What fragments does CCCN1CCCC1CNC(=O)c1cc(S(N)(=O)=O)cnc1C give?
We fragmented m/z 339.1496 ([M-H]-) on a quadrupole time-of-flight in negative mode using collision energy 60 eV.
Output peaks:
{61.9698, 12} [NOS-]; {63.9623, 2} [O2S-]; {79.9814, 100} [H2NO2S-]; {107.0382, 17}; {147.0541, 2}; {153.9938, 3}; {155.0026, 6}
